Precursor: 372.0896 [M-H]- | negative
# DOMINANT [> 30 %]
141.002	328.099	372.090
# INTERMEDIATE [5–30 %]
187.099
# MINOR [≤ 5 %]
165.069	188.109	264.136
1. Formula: C19H19NO5S
2. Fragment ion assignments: 328.099 C18H18NO3S-; 188.109 C12H14NO-; 141.002 C6H5O2S-
3. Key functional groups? carboxylic acid; amide; sulfone; benzene ring; pyrrolidine
4. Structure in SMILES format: O=C(O)C1CCN(C(=O)c2cccc(CS(=O)(=O)c3ccccc3)c2)C1
5. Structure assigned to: 1-{3-[(benzenesulfonyl)methyl]benzoyl}pyrrolidine-3-carboxylic acid
6. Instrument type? Bruker timsTOF Pro 2
7. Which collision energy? stepped 20/40/60 eV
8. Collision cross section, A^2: 187.7
